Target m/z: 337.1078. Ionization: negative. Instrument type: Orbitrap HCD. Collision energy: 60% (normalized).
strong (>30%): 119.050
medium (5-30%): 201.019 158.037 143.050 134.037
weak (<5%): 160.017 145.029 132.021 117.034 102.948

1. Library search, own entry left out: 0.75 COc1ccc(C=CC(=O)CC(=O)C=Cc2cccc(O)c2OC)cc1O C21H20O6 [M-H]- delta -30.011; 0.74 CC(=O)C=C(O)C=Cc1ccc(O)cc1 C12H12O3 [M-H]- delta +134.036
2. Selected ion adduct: [M-H]-
3. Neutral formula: C20H18O5
4. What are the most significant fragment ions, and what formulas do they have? 201.019 C11H5O4-; 158.037 C10H6O2-; 143.050 C10H7O-; 134.037 C8H6O2-; 119.050 C8H7O-
5. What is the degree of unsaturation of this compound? 12
6. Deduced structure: c1cc(C=CC(=O)CC(=O)C=Cc2ccc(O)cc2)cc(OC)c1O
7. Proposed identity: Demethoxycurcumin
8. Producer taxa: Curcuma longa, Etlingera elatior and 10 more
